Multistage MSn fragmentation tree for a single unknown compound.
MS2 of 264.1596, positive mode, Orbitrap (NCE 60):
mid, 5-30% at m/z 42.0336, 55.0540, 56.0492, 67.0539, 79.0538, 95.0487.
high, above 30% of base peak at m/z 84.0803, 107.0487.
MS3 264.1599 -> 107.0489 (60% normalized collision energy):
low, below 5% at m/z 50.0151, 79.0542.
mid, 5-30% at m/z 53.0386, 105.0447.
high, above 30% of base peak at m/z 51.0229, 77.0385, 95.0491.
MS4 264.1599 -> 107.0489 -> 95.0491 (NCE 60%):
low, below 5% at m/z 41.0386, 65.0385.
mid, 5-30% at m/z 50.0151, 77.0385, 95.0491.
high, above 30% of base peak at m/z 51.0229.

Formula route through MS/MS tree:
C15H22NO3+ -(C8H15NO2)-> C7H7O+ -(C)-> C6H7O+
- Ion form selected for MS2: [M+H]+
- What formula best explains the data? C15H21NO3
- What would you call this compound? ethyl 2-(2,2-dimethyl-2,3,4,5-tetrahydro-1,4-benzoxazepin-4-yl)acetate
- Putative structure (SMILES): CCOC(=O)CN1Cc2ccccc2OC(C)(C)C1
